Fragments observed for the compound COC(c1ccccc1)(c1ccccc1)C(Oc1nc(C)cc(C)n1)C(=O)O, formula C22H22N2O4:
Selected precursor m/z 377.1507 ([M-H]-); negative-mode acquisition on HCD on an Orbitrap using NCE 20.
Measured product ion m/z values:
ProductMz	relative abundance
41.9980	6
75.0080	6
123.0556	8
195.0803	13
301.1333	100
